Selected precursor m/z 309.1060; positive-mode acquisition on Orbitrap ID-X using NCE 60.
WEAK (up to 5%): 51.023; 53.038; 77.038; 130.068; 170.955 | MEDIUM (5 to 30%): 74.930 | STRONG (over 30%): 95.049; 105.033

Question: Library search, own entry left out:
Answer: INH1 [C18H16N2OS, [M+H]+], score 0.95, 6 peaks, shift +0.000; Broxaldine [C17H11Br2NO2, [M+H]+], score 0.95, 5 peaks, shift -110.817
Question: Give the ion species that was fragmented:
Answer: [M+H]+
Question: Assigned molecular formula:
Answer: C18H16N2OS
Question: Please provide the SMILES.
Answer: Cc1ccc(-n2c(C)cn(C(=O)c3ccccc3)c2=S)cc1
